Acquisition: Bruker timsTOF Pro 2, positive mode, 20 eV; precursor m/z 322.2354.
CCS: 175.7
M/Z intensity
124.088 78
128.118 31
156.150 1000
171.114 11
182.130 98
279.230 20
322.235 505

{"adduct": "[M+H]+", "neutral_mass": "321.2277", "candidate_formulas": "C15H27N7O (+1.3 ppm), C14H32ClN5O (-4.4 ppm), C17H33F2NS (-6.4 ppm), C19H31NO3 (-7.1 ppm); 13 CHNOPSFCl formulas within 10 ppm", "formula": "C15H27N7O", "smiles": "CCn1nc(C)c(CNC(=O)N2CCC(N3CCNCC3)C2)n1"}
